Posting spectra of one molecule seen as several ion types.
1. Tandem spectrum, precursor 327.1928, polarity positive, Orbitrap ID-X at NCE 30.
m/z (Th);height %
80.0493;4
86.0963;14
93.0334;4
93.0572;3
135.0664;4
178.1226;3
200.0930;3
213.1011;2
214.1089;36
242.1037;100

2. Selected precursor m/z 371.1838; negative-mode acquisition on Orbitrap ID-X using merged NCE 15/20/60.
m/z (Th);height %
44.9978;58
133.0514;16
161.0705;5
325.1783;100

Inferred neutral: 326.1855 from 327.1928 as [M+H]+, 326.1856 from 371.1838 as [M+HCOO]-
Chemical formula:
C17H22N6O
Annotate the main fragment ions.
from the [M+HCOO]- precursor, 325.1783 C17H21N6O-; 161.0705 C7H7N5-; 133.0514 C6H5N4-
Identify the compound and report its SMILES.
Cc1nnc2ccc(NCC(c3ccco3)N3CCCCC3)nn12
